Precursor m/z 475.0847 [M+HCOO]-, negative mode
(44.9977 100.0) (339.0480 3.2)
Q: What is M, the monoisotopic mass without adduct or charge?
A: 430.0866
Q: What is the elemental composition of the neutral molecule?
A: C20H19ClN4O3S
Q: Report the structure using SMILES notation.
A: COC(=O)CC1N=C(c2ccc(Cl)cc2)c2c(sc(CO)c2C)-n2c(C)nnc21
Q: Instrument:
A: Orbitrap ID-X
Q: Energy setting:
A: 60% (normalized)
